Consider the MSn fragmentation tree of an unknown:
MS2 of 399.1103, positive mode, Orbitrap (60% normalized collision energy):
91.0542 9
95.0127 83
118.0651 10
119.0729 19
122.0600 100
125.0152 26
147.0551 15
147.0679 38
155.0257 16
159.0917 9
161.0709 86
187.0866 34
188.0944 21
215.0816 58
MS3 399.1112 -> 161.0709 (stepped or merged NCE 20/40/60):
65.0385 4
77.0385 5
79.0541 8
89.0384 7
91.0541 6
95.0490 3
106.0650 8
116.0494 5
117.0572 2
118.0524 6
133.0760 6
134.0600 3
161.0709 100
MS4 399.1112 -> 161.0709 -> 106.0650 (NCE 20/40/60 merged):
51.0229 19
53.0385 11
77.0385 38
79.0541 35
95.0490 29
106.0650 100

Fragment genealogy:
C21H20ClN2O4+ -(C12H11ClO3)-> C9H9N2O+ -(C2HNO)-> C7H8N+
ADDUCT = [M+H]+
FORMULA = C21H19ClN2O4
SMILES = Cc1ccc(NC(=O)c2ccco2)cc1NC(=O)COc1ccc(Cl)cc1C
